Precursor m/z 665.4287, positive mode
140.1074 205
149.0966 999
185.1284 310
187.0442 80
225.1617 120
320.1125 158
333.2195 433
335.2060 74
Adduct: [2M+H]+
Formula: C19H28N2O3
Smiles: CCC(NC(=O)NC1C2CCOC2C1(C)C)c1ccccc1OC
Instrument: Bruker timsTOF Pro 2
Collision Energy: 40 eV
Ccs: 251.2
